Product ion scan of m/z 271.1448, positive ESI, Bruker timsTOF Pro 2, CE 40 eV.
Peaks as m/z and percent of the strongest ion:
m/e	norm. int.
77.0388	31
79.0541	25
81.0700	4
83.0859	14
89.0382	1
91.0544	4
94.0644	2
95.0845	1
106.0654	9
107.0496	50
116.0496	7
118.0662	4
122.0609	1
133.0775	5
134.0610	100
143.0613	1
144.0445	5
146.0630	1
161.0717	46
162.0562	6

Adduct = [M+H-CH3OH]+
Candidate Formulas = C17H22N2O3 (+2.3 ppm), C16H27ClO3 (-3.8 ppm), C11H24F2N2O5 (-5.3 ppm); 21 CHNOPSFCl formulas within 10 ppm
Formula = C17H22N2O3
Fragments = 161.0717 C9H9N2O+, 134.0610 C8H8NO+, 107.0496 C7H7O+
Smiles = COc1cc(C)ccc1OCc1noc(C2CCCCC2)n1
